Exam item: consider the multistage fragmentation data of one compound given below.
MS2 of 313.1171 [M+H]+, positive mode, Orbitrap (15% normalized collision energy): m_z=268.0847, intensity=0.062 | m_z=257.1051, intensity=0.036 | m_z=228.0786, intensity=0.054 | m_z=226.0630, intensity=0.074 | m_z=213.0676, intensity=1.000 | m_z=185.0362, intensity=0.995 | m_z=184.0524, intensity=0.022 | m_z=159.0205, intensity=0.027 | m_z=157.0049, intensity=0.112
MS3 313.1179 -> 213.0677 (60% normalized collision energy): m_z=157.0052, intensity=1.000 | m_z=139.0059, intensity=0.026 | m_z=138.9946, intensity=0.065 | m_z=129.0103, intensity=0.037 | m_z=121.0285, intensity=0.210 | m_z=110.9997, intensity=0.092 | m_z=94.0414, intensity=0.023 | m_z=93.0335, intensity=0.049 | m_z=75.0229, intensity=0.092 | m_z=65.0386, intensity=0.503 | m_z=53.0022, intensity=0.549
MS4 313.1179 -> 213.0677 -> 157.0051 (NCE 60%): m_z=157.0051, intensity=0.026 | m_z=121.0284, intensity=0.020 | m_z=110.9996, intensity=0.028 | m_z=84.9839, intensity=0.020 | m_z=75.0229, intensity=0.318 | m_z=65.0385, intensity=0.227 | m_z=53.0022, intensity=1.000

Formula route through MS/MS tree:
C12H18ClN6O2+ -(CH4N6)-> C11H14ClO2+ -(C4H8)-> C7H6ClO2+
1. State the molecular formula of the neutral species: C12H17ClN6O2
2. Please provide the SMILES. CCOc1cc(CNn2nnnc2N)cc(Cl)c1OCC
